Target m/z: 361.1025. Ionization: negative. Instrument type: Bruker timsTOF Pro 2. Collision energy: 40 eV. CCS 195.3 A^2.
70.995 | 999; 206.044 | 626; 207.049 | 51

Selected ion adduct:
[M-H]-
Possible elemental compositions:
C18H19FN2O3S (-0.7 ppm), C17H18N2O7 (-4.5 ppm), C15H23O8P (-9.1 ppm); 118 CHNOPSFCl formulas within 10 ppm
Chemical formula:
C18H19FN2O3S
Peak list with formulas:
206.044 C11H9FNS-
Putative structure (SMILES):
Fc1ccc(Cc2nc(C)c(C(=O)N3CCCC(C(=O)O)C3)s2)cc1
Best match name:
1-{2-[(4-fluorophenyl)methyl]-4-methyl-1,3-thiazole-5-carbonyl}piperidine-3-carboxylic acid
